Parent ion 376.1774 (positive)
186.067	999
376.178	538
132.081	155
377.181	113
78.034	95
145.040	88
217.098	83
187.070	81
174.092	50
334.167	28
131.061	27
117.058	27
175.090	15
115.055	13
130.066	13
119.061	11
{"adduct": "[M+H]+", "candidate_formulas": "C10H26FN7O5S (+0.3 ppm), C21H21N5O2 (+1.6 ppm), C10H29N7O4S2 (-5.7 ppm), C10H27ClFN9OS (-8.2 ppm), C10H27Cl2N9O2 (+9.7 ppm); 72 CHNOPSFCl formulas within 10 ppm", "formula": "C21H21N5O2", "smiles": "O=C(c1cnn(-c2ccccn2)c1C)N1CCc2c(cccc2NC(C)=O)C1", "instrument": "Bruker timsTOF Pro 2", "collision_energy": "stepped 20/40/60 eV", "ccs": "193.5"}
